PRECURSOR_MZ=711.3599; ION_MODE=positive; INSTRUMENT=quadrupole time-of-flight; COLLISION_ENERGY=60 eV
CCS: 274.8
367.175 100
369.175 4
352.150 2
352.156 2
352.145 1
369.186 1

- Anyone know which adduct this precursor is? [2M+Na]+
- Predicted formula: C18H24N4O3
